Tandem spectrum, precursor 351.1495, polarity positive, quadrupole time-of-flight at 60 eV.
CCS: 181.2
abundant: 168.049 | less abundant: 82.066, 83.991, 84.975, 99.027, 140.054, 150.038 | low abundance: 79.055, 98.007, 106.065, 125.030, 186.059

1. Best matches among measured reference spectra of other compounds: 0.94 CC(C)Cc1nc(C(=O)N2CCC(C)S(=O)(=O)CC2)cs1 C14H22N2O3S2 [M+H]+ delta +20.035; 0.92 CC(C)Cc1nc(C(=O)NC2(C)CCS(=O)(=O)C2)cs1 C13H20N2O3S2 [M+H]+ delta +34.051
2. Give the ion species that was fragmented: [M+H]+
3. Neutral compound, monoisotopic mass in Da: 350.1413
4. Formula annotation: C16H22N4O3S
5. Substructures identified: amide, methoxy, pyrrolidine, thiazole
6. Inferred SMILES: COC1CC(c2nc(C)no2)N(C(=O)c2csc(CC(C)C)n2)C1
7. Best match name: 5-[(2R,4R)-4-methoxy-1-[2-(2-methylpropyl)-1,3-thiazole-4-carbonyl]pyrrolidin-2-yl]-3-methyl-1,2,4-oxadiazole
